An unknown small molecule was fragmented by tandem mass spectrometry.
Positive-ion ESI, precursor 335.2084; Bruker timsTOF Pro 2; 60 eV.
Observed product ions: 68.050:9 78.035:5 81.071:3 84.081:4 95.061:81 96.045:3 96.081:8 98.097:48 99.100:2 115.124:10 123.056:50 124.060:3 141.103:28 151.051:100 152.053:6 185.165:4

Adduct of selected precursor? [M+H]+. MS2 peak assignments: 151.051 C7H7N2O2+; 141.103 C7H13N2O+; 123.056 C6H7N2O+; 115.124 C6H15N2+; 98.097 C6H12N+; 96.081 C6H10N+; 95.061 C5H7N2+; 68.050 C4H6N+. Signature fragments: 84.081 = tetrahydropyridinium (piperidine type). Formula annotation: C17H26N4O3. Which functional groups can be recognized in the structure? amide; urea; pyridine; piperidine. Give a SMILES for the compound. CC(C)C(=O)NCC1CCCN(C(=O)Nc2cccn(C)c2=O)C1. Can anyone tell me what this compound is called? N-(1-methyl-2-oxo-1,2-dihydropyridin-3-yl)-3-[(2-methylpropanamido)methyl]piperidine-1-carboxamide.
